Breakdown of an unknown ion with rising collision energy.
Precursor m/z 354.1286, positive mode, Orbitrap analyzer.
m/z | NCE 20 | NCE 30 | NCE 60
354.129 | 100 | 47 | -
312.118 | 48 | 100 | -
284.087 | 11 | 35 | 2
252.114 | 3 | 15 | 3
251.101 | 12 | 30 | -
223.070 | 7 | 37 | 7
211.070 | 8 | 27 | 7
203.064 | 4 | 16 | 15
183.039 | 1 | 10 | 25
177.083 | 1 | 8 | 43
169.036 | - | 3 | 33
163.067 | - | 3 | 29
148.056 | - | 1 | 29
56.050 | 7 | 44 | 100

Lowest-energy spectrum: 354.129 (C16H21FN3O3S+) on top. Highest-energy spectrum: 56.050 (C3H6N+) on top.
ADDUCT	[M+H]+
FRAGMENTS	312.118 C14H19FN3O2S+; 284.087 C12H15FN3O2S+; 252.114 C12H15FN3O2+; 251.101 C13H16FN2S+; 223.070 C11H12FN2S+; 211.070 C10H12FN2S+; 203.064 C11H11N2S+; 183.039 C8H8FN2S+
FORMULA	C16H20FN3O3S
NAME	Sutezolid
SMILES	CC(=O)NCC1CN(c2ccc(N3CCSCC3)c(F)c2)C(=O)O1
